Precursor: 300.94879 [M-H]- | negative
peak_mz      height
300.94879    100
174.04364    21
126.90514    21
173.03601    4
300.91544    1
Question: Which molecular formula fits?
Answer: C9H7IN2O2
Question: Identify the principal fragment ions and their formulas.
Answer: 174.04364 C9H6N2O2-, 173.03601 C9H5N2O2-, 126.90514 I-
Question: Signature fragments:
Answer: 126.90514 = iodide
Question: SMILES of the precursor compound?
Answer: c1cc(C(=O)OC)cc2c(I)[nH]nc12
Question: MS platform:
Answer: Orbitrap ID-X
Question: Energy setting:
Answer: NCE 20%
